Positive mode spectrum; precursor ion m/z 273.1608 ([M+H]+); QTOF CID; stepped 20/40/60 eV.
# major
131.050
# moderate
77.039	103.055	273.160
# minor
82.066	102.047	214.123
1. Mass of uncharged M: 272.1525
2. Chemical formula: C16H20N2O2
3. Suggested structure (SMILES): CC(=O)NC1CCN(Cc2coc3ccccc23)CC1
4. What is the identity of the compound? N-{1-[(1-benzofuran-3-yl)methyl]piperidin-4-yl}acetamide
